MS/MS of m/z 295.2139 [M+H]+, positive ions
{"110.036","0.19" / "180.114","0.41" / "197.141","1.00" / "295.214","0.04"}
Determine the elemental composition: C15H26N4O2
Formula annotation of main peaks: 197.141 C9H17N4O+; 180.114 C9H14N3O+; 110.036 C4H4N3O+
What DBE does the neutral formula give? 5
Structure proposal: CC(C)CCn1ccc(NC(=O)NC2(C)CCOCC2)n1
Instrument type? Bruker timsTOF Pro 2
Energy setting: stepped 20/40/60 eV
Collision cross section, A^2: 178.7
